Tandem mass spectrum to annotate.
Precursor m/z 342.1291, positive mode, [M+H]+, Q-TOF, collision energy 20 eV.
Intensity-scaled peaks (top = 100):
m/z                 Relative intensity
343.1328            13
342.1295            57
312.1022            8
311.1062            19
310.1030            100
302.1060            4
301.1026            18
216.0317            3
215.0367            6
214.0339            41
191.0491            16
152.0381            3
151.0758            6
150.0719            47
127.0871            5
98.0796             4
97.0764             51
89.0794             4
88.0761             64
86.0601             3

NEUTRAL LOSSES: CH4O (methanol) to 310.1030
FORMULA: C15H20FN3O3S
SMILES: COCCN(CCC#N)S(=O)(=O)N1CCc2cc(F)ccc2C1
NAME: 3-{[(6-fluoro-1,2,3,4-tetrahydroisoquinolin-2-yl)sulfonyl](2-methoxyethyl)amino}propanenitrile
